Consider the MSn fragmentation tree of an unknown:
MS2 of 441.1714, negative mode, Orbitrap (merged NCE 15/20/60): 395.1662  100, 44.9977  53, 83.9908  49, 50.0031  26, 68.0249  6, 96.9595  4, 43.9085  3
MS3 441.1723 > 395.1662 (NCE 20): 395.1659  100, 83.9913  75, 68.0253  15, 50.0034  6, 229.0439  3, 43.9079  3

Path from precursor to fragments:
C21H25N6O3S- -(CH2O2)-> C20H23N6OS-
Which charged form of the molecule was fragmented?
[M+HCOO]-
Based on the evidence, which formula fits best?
C20H24N6OS
In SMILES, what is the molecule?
O=C(CN1CCC(Cn2ccnn2)CC1)NC(c1ccccc1)c1nccs1
